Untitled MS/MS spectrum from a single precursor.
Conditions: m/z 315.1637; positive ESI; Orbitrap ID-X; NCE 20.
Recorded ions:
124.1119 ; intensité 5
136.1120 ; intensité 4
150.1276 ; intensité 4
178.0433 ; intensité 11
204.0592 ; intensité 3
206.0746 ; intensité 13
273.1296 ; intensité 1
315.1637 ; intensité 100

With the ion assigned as [M+H]+, the free molecule has mass 315.1637 - 1.0073 = 314.1564.
Formula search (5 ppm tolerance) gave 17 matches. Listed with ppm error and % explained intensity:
C17H22N4S -0.3 ppm, 100%
C16H24ClFN2O +1.0 ppm, 93%
C14H23FN4OS -3.9 ppm, 90%
Best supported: C17H22N4S, mass error -0.3 ppm, RDBE 9.
MS2 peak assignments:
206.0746 C10H12N3S+, loss of C7H11N
178.0433 C8H8N3S+, loss of C9H15N
150.1276 C10H16N+, loss of C7H7N3S
136.1120 C9H14N+, loss of C8H9N3S
124.1119 C8H14N+, loss of C9H9N3S
Pieces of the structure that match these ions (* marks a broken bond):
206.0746 *C1CN(c2ncnc3c(C)csc23)C1
150.1276 *CC(C*)N1CC2CCCC2C1
124.1119 *C(*)N1CC2CCCC2C1
Candidate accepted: Cc1csc2c(N3CC(N4CC5CCCC5C4)C3)ncnc12, C17H22N4S.
